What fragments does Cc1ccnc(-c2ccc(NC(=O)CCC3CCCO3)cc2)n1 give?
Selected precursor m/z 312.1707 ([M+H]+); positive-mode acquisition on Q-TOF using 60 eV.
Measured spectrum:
79.054 (19) <C6H7+>, 81.070 (17) <C6H9+>, 85.029 (17) <C4H5O2+>, 119.061 (89),
128.050 (20) <C9H6N+>, 129.045 (23), 145.076 (18), 157.077 (18) <C10H9N2+>,
159.091 (16), 169.075 (47) <C11H9N2+>, 184.088 (44) <C11H10N3+>, 186.103 (100) <C11H12N3+>
CCS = 182.2
